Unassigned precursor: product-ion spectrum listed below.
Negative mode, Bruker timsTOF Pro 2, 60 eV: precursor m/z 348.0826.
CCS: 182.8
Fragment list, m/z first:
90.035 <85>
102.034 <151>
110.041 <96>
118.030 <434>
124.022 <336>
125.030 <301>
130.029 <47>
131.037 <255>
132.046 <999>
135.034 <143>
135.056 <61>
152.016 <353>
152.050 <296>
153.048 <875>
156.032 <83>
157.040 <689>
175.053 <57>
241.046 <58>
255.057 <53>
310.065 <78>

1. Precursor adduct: [M-H]-
2. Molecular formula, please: C16H16FN3O3S
3. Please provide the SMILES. CC(=O)Nc1cc(C(=O)Nc2sc(C)c(C)c2C(N)=O)ccc1F
